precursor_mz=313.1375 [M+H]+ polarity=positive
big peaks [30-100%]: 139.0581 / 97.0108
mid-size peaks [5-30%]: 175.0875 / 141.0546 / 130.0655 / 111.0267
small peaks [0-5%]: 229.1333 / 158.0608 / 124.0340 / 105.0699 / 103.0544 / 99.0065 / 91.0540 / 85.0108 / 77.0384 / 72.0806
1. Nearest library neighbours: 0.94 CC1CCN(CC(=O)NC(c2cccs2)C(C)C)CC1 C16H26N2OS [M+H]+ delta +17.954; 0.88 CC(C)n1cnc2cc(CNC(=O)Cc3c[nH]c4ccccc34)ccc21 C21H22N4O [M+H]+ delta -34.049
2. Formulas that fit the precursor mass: C13H23F2O4P (+0.1 ppm), C12H19F3N2O4 (+1.7 ppm), C18H20N2OS (+1.9 ppm), C10H16N8O4 (+2.5 ppm), C12H23Cl2FN4 (+5.9 ppm); 42 CHNOPSFCl formulas within 10 ppm
3. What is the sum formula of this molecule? C18H20N2OS
4. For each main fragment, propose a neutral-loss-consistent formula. 229.1333 C14H17N2O+, 175.0875 C10H11N2O+, 139.0581 C8H11S+, 130.0655 C9H8N+, 97.0108 C5H5S+
5. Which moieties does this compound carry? amide; benzene ring; indole; thiophene
6. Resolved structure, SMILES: CC(C)C(NC(=O)Cc1c[nH]c2ccccc12)c1cccs1
7. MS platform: Bruker timsTOF Pro 2
8. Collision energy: 20/40/60 eV combined
9. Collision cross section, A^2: 169.8
